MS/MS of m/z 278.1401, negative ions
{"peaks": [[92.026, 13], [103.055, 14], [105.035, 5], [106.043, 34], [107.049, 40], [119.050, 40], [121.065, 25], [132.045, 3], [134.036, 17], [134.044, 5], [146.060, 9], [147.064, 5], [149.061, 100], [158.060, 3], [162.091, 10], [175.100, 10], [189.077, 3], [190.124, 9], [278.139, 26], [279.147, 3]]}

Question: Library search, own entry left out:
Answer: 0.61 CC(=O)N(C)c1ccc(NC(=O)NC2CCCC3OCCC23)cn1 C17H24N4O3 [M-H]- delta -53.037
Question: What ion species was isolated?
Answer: [M-H]-
Question: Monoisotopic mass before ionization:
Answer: 279.1471
Question: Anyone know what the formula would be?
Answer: C15H21NO4
Question: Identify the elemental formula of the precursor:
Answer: C15H20NO4-
Question: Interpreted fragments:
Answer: 149.061 C9H9O2-; 121.065 C8H9O-; 119.050 C8H7O-; 107.049 C7H7O-; 106.043 C7H6O-
Question: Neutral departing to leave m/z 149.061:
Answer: C6H11NO2
Question: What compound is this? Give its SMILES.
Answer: C(=O)(O)C(CC)N1CCOC(c2cccc(OC)c2)C1
Question: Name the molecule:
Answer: 2-[2-(3-methoxyphenyl)morpholin-4-yl]butanoic acid
Question: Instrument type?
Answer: Bruker timsTOF Pro 2
Question: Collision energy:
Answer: 40 eV
Question: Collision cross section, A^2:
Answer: 165.3
